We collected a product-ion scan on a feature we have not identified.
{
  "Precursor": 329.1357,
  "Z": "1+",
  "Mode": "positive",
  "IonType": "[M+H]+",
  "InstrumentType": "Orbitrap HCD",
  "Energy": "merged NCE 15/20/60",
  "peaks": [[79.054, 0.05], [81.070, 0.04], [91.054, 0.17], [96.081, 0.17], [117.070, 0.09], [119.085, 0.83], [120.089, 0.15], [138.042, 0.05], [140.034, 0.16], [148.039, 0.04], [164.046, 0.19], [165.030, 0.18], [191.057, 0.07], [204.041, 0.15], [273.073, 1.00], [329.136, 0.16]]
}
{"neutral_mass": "328.1284", "precursor_ion": "C15H17N6O3+", "fragments": "273.073 C11H9N6O3+, 204.041 C9H6N3O3+", "neutral_losses": "C4H8 (butene) to 273.073", "formula": "C15H16N6O3", "rdbe": "11", "name": "IOX4", "smiles": "CC(C)(C)OC(=O)c1ccc(-n2[nH]cc(-n3ccnn3)c2=O)nc1"}
